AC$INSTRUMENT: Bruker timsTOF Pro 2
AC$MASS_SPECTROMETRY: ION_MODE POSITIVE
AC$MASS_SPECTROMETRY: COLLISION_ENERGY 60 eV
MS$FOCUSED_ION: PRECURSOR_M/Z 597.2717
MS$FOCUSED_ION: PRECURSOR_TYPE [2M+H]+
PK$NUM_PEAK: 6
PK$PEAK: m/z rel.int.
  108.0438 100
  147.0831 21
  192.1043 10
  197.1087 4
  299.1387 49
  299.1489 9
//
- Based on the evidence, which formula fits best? C17H18N2O3
- For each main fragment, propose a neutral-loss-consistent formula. 299.1387 C17H19N2O3+; 197.1087 C13H13N2+; 108.0438 C6H6NO+
- Best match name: N-[(6-hydroxypyridin-3-yl)methyl]-6-methoxy-2,3-dihydro-1H-indene-1-carboxamide
- Connectivity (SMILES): COc1ccc2c(c1)C(C(=O)NCc1ccc(O)nc1)CC2
